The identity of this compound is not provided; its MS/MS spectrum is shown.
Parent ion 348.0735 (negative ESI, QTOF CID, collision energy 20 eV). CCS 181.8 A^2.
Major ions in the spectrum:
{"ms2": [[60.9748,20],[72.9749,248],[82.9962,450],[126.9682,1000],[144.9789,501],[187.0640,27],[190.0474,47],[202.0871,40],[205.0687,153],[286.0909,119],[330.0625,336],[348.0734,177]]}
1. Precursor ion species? [M-H]-
2. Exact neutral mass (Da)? 349.0806
3. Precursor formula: C17H18NO3S2-
4. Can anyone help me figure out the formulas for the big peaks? 330.0625 C17H16NO2S2-; 144.9789 C5H5OS2-; 126.9682 C5H3S2-; 82.9962 C4H3S-; 72.9749 C2HOS-
5. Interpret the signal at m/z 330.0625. C17H16NO2S2-
6. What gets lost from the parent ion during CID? H2O (water) to 330.0625
7. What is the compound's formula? C17H19NO3S2
8. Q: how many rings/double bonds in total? 9
9. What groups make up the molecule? amide; methoxy; benzene ring; thiophene
10. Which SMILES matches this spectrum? COc1ccc(C(NC(=O)CS(=O)c2cccs2)C2CC2)cc1
